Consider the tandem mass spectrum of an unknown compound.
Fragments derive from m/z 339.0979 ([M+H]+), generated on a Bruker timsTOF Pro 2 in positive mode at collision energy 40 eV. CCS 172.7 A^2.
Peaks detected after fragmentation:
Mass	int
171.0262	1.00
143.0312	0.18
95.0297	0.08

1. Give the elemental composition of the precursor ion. C16H17F2N2O2S+
2. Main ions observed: 143.0312 C7H5F2O+
3. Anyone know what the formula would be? C16H16F2N2O2S
4. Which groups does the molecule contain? amide, benzene ring, piperidine, thiazole
5. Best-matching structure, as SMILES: O=C(c1cccc(OC(F)F)c1)N1CCC(c2nccs2)CC1
6. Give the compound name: 1-[3-(difluoromethoxy)benzoyl]-4-(1,3-thiazol-2-yl)piperidine
